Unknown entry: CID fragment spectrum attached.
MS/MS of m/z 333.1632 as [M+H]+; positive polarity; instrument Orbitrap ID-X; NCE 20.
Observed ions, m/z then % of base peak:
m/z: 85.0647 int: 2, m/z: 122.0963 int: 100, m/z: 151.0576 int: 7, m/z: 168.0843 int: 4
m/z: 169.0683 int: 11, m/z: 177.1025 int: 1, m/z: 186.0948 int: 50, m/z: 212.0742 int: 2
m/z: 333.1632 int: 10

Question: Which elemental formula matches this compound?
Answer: C18H24N2O2S
Question: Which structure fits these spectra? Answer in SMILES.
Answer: OCCC(CCNC(=O)Nc1ccc(C)c(C)c1)c1cccs1
